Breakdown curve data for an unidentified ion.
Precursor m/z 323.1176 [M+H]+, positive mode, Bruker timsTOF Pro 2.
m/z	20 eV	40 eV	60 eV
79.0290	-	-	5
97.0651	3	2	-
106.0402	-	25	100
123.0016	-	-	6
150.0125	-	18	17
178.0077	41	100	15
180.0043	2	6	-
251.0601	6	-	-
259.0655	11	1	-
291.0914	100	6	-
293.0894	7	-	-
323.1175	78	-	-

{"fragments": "291.0914 C13H15N4O2S+; 259.0655 C12H11N4OS+; 178.0077 C7H4N3OS+; 150.0125 C6H4N3S+", "formula": "C14H18N4O3S", "smiles": "COCC1CC(OC)CN1C(=O)c1csc(-c2ncc[nH]2)n1"}
